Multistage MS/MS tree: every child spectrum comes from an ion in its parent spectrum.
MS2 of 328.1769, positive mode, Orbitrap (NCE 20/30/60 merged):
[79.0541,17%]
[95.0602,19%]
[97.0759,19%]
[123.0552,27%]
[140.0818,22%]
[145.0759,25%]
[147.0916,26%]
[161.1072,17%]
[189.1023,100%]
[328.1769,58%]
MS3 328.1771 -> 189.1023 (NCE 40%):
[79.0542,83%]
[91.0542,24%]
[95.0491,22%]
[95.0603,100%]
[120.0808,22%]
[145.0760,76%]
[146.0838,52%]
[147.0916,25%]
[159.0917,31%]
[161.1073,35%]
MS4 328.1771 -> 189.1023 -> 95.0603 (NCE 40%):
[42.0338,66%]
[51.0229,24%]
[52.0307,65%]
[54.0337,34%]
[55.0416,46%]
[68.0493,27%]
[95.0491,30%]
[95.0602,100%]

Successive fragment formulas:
C17H22N5O2+ -(C6H9N3O)-> C11H13N2O+ -(C6H6O)-> C5H7N2+
Adduct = [M+H]+
Formula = C17H21N5O2
Smiles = Cn1nccc1C12CCC(C1)C2C(=O)NCCc1cnc(=O)[nH]c1
